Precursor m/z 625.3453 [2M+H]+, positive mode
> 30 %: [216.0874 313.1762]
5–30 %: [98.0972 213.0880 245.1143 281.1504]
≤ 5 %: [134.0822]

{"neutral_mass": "312.1685", "formula": "C15H24N2O5", "smiles": "COCCN(CC(=O)O)C(=O)C1CC(=O)N(C2CCCC2)C1", "name": "2-[1-(1-cyclopentyl-5-oxopyrrolidin-3-yl)-N-(2-methoxyethyl)formamido]acetic acid", "instrument": "Bruker timsTOF Pro 2", "collision_energy": "40 eV", "ccs": "243.3"}
